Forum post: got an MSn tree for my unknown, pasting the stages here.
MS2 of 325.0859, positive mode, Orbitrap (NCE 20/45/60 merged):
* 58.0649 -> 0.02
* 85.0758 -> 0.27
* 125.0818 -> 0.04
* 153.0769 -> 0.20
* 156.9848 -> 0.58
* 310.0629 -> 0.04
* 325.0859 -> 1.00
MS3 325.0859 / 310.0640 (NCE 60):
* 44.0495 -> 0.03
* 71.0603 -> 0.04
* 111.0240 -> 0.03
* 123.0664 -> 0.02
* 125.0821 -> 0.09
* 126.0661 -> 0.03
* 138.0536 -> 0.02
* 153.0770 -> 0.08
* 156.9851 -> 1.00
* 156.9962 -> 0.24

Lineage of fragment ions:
C14H15ClFN4O2+, minus CH3 gives C13H12ClFN4O2+
- Precursor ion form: [M+H]+
- Anyone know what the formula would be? C14H14ClFN4O2
- Assigned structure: COc1ncc(NC(=O)c2ccc(F)cc2Cl)c(N(C)C)n1
